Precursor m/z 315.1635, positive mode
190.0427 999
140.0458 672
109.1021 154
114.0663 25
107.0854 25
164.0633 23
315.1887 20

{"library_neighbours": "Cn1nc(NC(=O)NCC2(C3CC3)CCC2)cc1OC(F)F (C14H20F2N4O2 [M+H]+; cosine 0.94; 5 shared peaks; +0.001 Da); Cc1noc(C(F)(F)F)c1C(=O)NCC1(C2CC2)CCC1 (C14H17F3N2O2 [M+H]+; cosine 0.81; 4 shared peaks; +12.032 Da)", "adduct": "[M+H-H2O]+", "formula": "C14H22F2N4O3", "smiles": "C1CCCCC(O)(CNC(=O)Nc2cc(OC(F)F)n(C)n2)C1", "instrument": "Bruker timsTOF Pro 2", "collision_energy": "40 eV", "ccs": "178.4"}
